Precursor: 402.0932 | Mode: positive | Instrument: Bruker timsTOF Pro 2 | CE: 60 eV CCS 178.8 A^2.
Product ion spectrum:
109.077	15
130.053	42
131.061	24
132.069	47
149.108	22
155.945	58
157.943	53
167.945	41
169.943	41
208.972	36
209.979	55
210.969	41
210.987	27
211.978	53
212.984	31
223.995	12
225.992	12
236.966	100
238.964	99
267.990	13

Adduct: [M+H]+
Formula: C18H20BrN5O
Smiles: Cc1nn(C)cc1C1CCCN1C(=O)c1c(C)nc2ccc(Br)cn12
